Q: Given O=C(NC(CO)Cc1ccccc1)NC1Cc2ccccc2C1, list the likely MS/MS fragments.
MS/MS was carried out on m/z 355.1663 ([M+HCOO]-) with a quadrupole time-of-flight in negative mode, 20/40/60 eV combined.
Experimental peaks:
strong (>30%): 175.088 [C10H11N2O-] 309.161 [C19H21N2O2-] 193.098 [C10H13N2O2-]
medium (5-30%): 355.165 115.057 [C9H7-]
Ion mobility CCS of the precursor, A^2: 192.5
